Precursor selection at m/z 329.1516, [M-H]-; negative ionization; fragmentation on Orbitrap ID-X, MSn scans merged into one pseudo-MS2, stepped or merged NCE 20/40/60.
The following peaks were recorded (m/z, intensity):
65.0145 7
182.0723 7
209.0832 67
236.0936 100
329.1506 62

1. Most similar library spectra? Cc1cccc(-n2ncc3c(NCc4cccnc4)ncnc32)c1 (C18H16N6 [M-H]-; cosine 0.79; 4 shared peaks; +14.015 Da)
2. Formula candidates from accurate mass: C19H18N6 (-1.3 ppm), C9H24FN6O4P (+2.4 ppm), C15H26ClF3O2 (+4.6 ppm); 24 CHNOPSFCl formulas within 5 ppm
3. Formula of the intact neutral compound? C19H18N6
4. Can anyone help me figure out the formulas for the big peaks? 236.0936 C13H10N5-; 209.0832 C12H9N4-
5. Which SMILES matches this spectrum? Cc1ccc(-n2ncc3c(NCc4ccccn4)ncnc32)cc1C
